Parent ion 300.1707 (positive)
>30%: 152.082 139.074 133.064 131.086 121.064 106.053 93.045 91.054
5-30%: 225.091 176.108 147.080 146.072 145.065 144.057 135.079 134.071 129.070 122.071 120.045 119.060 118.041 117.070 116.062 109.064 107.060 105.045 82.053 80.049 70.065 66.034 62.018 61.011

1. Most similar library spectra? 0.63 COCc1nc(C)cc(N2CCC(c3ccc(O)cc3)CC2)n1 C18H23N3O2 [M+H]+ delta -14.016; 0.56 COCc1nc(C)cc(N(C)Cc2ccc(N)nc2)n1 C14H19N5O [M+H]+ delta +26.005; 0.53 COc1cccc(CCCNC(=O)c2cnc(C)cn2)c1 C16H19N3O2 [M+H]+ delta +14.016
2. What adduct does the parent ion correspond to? [M+H]+
3. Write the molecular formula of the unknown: C17H21N3O2
4. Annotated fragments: 152.082 C7H10N3O+, 133.064 C7H7N3+, 131.086 C10H11+, 93.045 C5H5N2+, 91.054 C7H7+
5. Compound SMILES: c1cccc(C2CCN(c3cc(COC)ncn3)C2)c1OC
6. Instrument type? Orbitrap ID-X
7. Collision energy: NCE 60
